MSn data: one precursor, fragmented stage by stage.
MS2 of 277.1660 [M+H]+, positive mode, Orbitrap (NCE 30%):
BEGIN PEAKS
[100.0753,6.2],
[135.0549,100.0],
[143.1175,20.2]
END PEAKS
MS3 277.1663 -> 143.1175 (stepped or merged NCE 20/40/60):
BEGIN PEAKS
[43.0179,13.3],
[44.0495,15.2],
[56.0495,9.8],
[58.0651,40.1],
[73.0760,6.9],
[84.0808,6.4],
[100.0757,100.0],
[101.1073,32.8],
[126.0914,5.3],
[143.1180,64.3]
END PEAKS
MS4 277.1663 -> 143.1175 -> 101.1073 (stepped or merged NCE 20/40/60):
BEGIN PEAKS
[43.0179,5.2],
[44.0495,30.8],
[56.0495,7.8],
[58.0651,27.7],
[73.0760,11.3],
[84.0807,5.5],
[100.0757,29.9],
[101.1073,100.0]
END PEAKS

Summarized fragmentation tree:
C14H21N4O2+ -(C7H6N2O)-> C7H15N2O+ -(C2H2O)-> C5H13N2+
{"formula": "C14H20N4O2", "smiles": "CC(=O)N1CCCN(C(=O)Nc2ccncc2C)CC1"}
